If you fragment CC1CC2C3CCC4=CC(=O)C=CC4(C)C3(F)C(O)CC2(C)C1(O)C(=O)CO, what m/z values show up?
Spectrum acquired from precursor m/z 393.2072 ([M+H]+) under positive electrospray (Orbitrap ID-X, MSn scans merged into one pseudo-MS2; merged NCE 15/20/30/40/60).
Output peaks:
# M/Z  Abundance
147.0803  100.0
171.0804  60.7
152.0619  54.2
128.0619  48.8
279.1743  48.2
237.1273  44.1
121.0646  34.4
178.0778  32.8
